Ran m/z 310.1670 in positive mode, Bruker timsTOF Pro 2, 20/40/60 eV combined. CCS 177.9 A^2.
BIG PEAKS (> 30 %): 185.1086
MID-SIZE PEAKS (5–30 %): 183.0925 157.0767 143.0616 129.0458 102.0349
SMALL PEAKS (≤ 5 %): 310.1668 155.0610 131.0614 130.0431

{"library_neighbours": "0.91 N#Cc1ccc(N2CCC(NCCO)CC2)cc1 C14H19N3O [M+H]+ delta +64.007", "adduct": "[M+H]+", "formula": "C17H19N5O", "rdbe": "11", "groups": "amide; aniline nitrogen; nitrile; benzene ring; piperidine; pyrazole", "smiles": "CNC(=O)c1ccn(C2CCCN(c3ccc(C#N)cc3)C2)n1", "name": "1-[1-(4-cyanophenyl)piperidin-3-yl]-N-methyl-1H-pyrazole-3-carboxamide"}
